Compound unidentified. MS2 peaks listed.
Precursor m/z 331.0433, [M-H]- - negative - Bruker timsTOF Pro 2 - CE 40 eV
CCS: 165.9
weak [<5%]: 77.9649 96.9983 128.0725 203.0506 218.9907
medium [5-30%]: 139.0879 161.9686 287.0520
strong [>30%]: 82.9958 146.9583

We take [M-H]-, so the intact neutral weighs 331.0433 + 1.0073 = 332.0506 Da.
Note: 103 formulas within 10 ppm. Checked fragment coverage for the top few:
C11H14FN4O3PS -0.8 ppm, 100%
C12H16N2O5S2 +1.5 ppm, 100%
C9H17FN2O6S2 -1.9 ppm, 100%
Parsimony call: C12H16N2O5S2 (+1.5 ppm, RDBE 6) beats C9H17FN2O6S2, which covers the fragments equally but needs more heteroatom kinds.
Annotated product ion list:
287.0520 C11H15N2O3S2-, loss of carbon dioxide (CO2)
161.9686 C4H4NO2S2-, loss of C8H11NO3
146.9583 C4H3O2S2-, loss of C8H12N2O3
139.0879 C7H11N2O-, loss of C5H4O4S2
82.9958 C4H3S-, loss of C8H12N2O5S
Proposed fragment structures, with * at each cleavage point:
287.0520 *C1CCCN(C(=O)CNS(=O)(=O)c2cccs2)C1
161.9686 *NS(=O)(=O)c1cccs1
146.9583 *S(=O)(=O)c1cccs1
139.0879 *NCC(=O)N1CCCC(*)C1
Formula C12H16N2O5S2 - structure O=C(O)C1CCCN(C(=O)CNS(=O)(=O)c2cccs2)C1.
